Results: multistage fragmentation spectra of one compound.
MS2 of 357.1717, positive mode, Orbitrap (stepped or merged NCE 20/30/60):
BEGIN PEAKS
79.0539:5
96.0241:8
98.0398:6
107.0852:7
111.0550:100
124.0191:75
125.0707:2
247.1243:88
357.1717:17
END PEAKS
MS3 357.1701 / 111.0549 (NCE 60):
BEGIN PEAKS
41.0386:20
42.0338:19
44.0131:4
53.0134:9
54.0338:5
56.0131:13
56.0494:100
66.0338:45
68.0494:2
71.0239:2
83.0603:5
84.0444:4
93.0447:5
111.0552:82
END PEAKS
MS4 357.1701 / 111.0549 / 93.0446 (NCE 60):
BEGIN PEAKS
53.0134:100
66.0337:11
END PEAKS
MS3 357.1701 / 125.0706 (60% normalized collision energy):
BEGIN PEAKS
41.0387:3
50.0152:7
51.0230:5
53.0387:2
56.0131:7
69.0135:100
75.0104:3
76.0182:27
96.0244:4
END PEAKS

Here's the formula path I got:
C19H22FN4O2+, minus C14H15FN2O gives C5H7N2O+, minus H2O gives C5H5N2+
C19H22FN4O2+, minus C13H13FN2O gives C6H9N2O+
adduct	[M+H]+
formula	C19H21FN4O2
smiles	C1CCC2(COc3ncc(C)cn3)CN(C(=O)c3ccncc3F)CC12
